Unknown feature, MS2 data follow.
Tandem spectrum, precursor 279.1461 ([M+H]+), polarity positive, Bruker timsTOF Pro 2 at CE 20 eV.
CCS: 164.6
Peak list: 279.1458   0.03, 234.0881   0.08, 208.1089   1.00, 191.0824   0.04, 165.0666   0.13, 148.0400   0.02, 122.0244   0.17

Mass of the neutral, [M+H]+ basis: 279.1461 - 1.0073 = 278.1388 Da
How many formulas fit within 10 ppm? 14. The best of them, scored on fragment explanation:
C11H23N2O4P -2.6 ppm, 75%
C12H23ClN2O3 -3.2 ppm, 75%
C13H18N4O3 +3.4 ppm, 100%
C8H19ClN8O +6.4 ppm, 100%
Parsimony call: C13H18N4O3 (+3.4 ppm, RDBE 7) beats C8H19ClN8O, which covers the fragments equally but needs more heteroatom kinds.
Key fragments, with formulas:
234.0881 C11H12N3O3+, loss of dimethylamine or ethylamine (C2H7N)
208.1089 C10H14N3O2+, loss of C3H5NO
191.0824 C10H11N2O2+, loss of C3H8N2O
165.0666 C8H9N2O2+, loss of C5H10N2O
122.0244 C6H4NO2+, loss of C7H15N3O
Substructures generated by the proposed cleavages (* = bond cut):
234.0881 *C(=O)N1CCN(C(=O)c2cc[nH]c(=O)c2)CC1
208.1089 *N1CCN(C(=O)c2cc[nH]c(=O)c2)CC1
191.0824 *CCN(CC*)C(=O)c1cc[nH]c(=O)c1
122.0244 *C(=O)c1cc[nH]c(=O)c1
So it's c1(=O)cc(C(=O)N2CCN(C(=O)NCC)CC2)cc[nH]1, which fits C13H18N4O3.
